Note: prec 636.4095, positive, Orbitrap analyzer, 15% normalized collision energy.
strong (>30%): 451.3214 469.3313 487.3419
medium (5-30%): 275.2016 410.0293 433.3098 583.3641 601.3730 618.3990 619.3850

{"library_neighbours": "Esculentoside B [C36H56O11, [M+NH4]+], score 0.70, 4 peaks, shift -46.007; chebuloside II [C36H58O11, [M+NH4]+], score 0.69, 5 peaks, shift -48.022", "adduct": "[M+NH4]+", "neutral_mass": "618.3768", "candidate_formulas": "C23H56FN10O2PS2 (+1.0 ppm), C29H47FN10O4 (-1.5 ppm), C35H54O9 (-1.8 ppm); 151 CHNOPSFCl formulas within 5 ppm", "formula": "C35H54O9", "precursor_ion": "C35H58NO9+", "fragments": "601.3730 C35H53O8+; 583.3641 C35H51O7+; 487.3419 C30H47O5+; 469.3313 C30H45O4+; 451.3214 C30H43O3+", "class": "Cycloartanols and derivatives", "groups": "alcohol, glycoside, steroid-type tetracycle", "smiles": "C1=C2C3(CCC4(C)C5C(C)CC6OC5(OC6C(C)(C)O)C(O)C24C)CC32CCC(OC3OCC(O)C(O)C3O)C(C)(C)C2C1"}
